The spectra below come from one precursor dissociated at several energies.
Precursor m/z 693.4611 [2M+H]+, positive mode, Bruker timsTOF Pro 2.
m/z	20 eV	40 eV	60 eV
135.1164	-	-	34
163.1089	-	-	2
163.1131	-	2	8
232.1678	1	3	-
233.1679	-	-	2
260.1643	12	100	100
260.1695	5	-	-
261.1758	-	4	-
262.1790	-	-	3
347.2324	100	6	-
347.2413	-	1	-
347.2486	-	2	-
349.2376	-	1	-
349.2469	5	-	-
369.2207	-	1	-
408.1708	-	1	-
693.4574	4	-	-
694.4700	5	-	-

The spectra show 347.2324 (C20H31N2O3+) as the strongest signal at low energy, with 260.1643 (C16H22NO2+) taking its place at high energy.
fragments	347.2324 C20H31N2O3+, 260.1643 C16H22NO2+, 135.1164 C10H15+
formula	C20H30N2O3
smiles	O=C(C1CCCN1C(=O)C12CC3CC(CC(C3)C1)C2)N1CCC(O)C1
name	(3S)-1-[1-(adamantane-1-carbonyl)pyrrolidine-2-carbonyl]pyrrolidin-3-ol
